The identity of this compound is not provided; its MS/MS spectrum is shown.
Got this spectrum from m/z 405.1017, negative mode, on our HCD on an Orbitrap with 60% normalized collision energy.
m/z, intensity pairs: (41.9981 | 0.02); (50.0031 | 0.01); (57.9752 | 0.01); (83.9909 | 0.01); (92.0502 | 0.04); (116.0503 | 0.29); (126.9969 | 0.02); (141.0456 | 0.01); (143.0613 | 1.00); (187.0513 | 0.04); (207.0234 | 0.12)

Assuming [M-H]-, subtracting the adduct gives 405.1017 + 1.0073 = 406.1090 Da for the neutral.
Q: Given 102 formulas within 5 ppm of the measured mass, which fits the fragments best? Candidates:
C15H19N8O2PS +0.1 ppm, 100%
C16H19ClN8OS -0.3 ppm, 100%
C16H18F4N4O2S +0.8 ppm, 100%
C13H22N6O5S2 -0.8 ppm, 100%
C21H18N4O3S -2.4 ppm, 100%
Candidates C21H18N4O3S and C13H22N6O5S2 share identical fragment coverage; final call C21H18N4O3S (-2.4 ppm, RDBE 15).
Interpretation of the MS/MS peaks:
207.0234 C9H7N2O2S-, loss of C12H10N2O
143.0613 C9H7N2-, loss of C12H10N2O3S
92.0502 C6H6N-, loss of C15H11N3O3S
Fragmentation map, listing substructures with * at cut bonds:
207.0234 *S(=O)(=O)c1cnn(-c2ccccc2)c1
143.0613 *c1cnn(-c2ccccc2)c1
92.0502 *Cc1ccncc1
With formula C21H18N4O3S, the structure that explains the spectrum is O=S(=O)(Nc1ccc(OCc2ccncc2)cc1)c1cnn(-c2ccccc2)c1.
